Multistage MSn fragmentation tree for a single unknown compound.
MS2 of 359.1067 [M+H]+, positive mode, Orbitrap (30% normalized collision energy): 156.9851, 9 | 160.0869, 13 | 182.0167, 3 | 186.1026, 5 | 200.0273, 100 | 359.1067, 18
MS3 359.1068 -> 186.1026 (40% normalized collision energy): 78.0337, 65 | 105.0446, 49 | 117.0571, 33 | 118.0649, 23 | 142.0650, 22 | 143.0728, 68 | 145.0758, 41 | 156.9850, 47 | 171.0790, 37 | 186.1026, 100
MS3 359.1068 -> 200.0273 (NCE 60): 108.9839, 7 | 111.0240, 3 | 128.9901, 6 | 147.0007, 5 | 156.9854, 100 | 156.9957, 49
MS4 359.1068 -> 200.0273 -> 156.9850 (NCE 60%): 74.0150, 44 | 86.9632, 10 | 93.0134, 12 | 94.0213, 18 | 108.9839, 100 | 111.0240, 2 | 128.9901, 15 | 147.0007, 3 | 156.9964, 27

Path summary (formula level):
C18H17ClFN4O+ -(C7H5ClFNO)-> C11H12N3+
C18H17ClFN4O+ -(C9H9N3)-> C9H8ClFNO+ -(C2H5N)-> C7H3ClFO+
Formula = C18H16ClFN4O
Smiles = Cc1cc(-c2cccnc2)nn1CCNC(=O)c1c(F)cccc1Cl
